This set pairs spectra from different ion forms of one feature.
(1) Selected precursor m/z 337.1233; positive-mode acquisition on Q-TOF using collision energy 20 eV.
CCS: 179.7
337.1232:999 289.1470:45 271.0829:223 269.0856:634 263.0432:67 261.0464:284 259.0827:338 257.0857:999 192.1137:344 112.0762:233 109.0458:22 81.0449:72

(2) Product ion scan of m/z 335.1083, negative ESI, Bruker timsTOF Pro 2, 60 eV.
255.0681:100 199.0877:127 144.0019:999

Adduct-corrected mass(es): 336.1160 from 337.1233 as [M+H]+; 336.1156 from 335.1083 as [M-H]-.
Q: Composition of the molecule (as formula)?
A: C16H18ClFN4O
Q: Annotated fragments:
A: from the [M-H]- precursor, 199.0877 C12H11N2O-; 144.0019 C6H4ClFN-
Q: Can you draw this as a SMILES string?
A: O=C(Nc1ccc(F)c(Cl)c1)C1CCN(Cc2ncc[nH]2)CC1
